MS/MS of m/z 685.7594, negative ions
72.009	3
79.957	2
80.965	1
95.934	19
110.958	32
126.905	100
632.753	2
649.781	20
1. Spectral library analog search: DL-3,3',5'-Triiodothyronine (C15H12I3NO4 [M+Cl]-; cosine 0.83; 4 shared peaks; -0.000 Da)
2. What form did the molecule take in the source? [M+Cl]-
3. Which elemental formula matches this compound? C15H12I3NO4
4. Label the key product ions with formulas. 649.781 C15H11I3NO4-, 126.905 I-
5. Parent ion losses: ClH (hydrogen chloride) to 649.781
6. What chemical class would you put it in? Organic acids and derivatives > Carboxylic acids and derivatives > Amino acids, peptides, and analogues
7. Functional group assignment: carboxylic acid; phenol; primary amine; benzene ring
8. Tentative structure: NC(Cc1cc(I)c(Oc2ccc(O)c(I)c2)c(I)c1)C(=O)O
9. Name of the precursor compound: liothyronine
10. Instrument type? Orbitrap ID-X, MSn scans merged into one pseudo-MS2
11. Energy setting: NCE 15/20/40/60 merged
